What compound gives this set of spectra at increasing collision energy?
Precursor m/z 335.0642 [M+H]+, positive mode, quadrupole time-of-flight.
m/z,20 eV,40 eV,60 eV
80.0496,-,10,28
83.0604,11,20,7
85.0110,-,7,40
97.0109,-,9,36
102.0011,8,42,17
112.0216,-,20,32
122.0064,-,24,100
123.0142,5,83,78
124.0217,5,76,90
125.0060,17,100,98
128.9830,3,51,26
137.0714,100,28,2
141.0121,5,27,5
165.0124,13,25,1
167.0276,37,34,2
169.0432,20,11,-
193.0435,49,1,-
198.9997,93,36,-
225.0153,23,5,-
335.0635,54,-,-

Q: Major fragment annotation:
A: 225.0153 C9H9N2OS2+; 198.9997 C7H7N2OS2+; 169.0432 C7H9N2OS+; 167.0276 C7H7N2OS+; 165.0124 C7H5N2OS+; 141.0121 C5H5N2OS+; 137.0714 C7H9N2O+; 97.0109 C5H5S+
Q: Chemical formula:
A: C14H14N4O2S2
Q: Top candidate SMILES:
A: Cc1ccsc1-c1nnc(SC(C)c2nc(C3CC3)no2)o1
